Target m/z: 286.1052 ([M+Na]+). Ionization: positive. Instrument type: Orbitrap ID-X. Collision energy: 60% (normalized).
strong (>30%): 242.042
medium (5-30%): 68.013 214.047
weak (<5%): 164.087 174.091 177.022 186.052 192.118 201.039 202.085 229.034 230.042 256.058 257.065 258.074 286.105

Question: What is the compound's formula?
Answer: C14H17NO4
Question: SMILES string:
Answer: CC(C)(C)OC(=O)N1Cc2ccccc2C1C(=O)O
